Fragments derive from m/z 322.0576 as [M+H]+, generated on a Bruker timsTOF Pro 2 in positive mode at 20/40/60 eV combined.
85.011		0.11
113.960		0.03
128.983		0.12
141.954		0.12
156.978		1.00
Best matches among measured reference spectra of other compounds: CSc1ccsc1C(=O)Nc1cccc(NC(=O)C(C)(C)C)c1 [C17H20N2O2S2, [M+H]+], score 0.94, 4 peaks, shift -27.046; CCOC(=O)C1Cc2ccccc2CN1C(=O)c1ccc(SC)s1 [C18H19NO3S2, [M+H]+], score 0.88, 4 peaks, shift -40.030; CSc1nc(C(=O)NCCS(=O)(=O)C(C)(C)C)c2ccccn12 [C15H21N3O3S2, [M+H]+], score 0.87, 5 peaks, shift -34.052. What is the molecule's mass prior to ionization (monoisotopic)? 321.0493. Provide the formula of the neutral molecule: C15H15NO3S2. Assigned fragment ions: 156.978 C6H5OS2+, 141.954 C5H2OS2+, 128.983 C5H5S2+, 113.960 C4H2S2+, 85.011 C4H5S+. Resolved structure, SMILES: CSc1ccsc1C(=O)Nc1ccc(CCC(=O)O)cc1.
